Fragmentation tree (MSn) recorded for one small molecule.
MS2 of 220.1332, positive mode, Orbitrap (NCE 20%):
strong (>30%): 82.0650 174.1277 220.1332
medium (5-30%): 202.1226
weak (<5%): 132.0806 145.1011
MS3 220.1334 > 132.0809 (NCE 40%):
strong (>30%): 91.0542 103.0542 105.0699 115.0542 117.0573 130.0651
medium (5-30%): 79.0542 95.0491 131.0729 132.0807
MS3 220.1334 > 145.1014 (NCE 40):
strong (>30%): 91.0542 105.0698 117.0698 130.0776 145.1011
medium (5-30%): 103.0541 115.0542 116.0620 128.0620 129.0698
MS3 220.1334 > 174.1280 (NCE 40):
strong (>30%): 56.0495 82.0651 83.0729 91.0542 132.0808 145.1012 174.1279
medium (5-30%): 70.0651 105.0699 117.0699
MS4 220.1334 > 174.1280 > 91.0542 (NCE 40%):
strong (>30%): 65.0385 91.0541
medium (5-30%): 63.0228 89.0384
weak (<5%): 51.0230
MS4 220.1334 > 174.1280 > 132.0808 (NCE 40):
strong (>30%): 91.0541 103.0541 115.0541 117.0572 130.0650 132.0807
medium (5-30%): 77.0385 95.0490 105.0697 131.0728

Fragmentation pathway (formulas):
C13H18NO2+ -(C2H5NO2)-> C11H13+
C13H18NO2+ -(CH2O2)-> C12H16N+ -(C5H9N)-> C7H7+
C13H18NO2+ -(CH2O2)-> C12H16N+ -(C3H6)-> C9H10N+
{"adduct": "[M+H]+", "formula": "C13H17NO2", "smiles": "c1ccccc1C(C(=O)O)C1CCNCC1", "name": "a-Phenyl-4-piperidineacetic acid"}
